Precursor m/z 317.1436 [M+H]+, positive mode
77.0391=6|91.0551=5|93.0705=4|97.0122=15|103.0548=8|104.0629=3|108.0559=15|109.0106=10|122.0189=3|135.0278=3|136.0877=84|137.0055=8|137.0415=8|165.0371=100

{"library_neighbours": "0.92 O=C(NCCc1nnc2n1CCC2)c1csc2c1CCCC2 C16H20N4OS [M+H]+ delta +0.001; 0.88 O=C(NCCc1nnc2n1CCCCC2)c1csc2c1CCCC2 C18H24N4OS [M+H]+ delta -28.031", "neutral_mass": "316.1358", "candidate_formulas": "C17H26Cl2O (+0.8 ppm), C16H20N4OS (+1.7 ppm), C13H27ClFO3P (-2.3 ppm), C15H25ClN2OS (-4.1 ppm); 43 CHNOPSFCl formulas within 10 ppm", "formula": "C16H20N4OS", "groups": "amide; thiophene", "name": "N-(2-{5H,6H,7H-pyrrolo[2,1-c][1,2,4]triazol-3-yl}ethyl)-4,5,6,7-tetrahydro-1-benzothiophene-2-carboxamide", "smiles": "O=C(NCCc1nnc2n1CCC2)c1cc2c(s1)CCCC2", "instrument": "Bruker timsTOF Pro 2", "collision_energy": "60 eV", "ccs": "182.1"}
